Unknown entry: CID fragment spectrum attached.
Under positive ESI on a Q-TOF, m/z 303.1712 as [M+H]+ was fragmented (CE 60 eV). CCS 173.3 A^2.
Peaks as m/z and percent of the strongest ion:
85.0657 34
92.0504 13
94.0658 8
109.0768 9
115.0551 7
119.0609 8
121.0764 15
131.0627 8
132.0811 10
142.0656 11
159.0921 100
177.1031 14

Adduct [M+H]+ -> M = 303.1712 - 1.0073 = 302.1639 Da
10 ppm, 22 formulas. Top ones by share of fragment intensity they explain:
C8H24FN6O3P +2.5 ppm, 78%
C17H22N2O3 +2.9 ppm, 97%
C15H19FN6 -5.3 ppm, 76%
C11H23N6O2P +6.3 ppm, 50%
C10H19FN8O2 +8.0 ppm, 50%
Best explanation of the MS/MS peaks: C17H22N2O3 (+2.9 ppm, RDBE 8).
What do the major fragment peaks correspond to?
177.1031 C10H13N2O+, loss of C7H10O2
159.0921 C10H11N2+, loss of C7H12O3
142.0656 C10H8N+, loss of C7H15NO3
132.0811 C9H10N+, loss of C8H13NO3
121.0764 C7H9N2+, loss of C10H14O3
92.0504 C6H6N+, loss of C11H17NO3
85.0657 C5H9O+, loss of C12H14N2O2
Fragments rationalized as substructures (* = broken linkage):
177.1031 *Nc1ccccc1N1CCCC1=O
92.0504 *Nc1ccccc1*
85.0657 *C1CCCCO1
Formula C17H22N2O3 - structure O=C(CC1CCCCO1)Nc1ccccc1N1CCCC1=O.
